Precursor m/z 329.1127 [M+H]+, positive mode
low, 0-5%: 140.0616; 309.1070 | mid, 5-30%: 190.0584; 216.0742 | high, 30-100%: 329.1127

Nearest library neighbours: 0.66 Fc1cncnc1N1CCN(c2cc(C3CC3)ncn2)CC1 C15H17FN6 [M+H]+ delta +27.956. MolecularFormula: C13H12F4N6. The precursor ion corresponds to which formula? C13H13F4N6+. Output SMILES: C1CN(c2ncncc2F)CCN1c1ccc(C(F)(F)F)nn1. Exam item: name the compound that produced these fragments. 3-[4-(5-Fluoropyrimidin-4-yl)piperazin-1-yl]-6-(trifluoromethyl)pyridazine. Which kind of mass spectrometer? Orbitrap ID-X. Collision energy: NCE 20%.
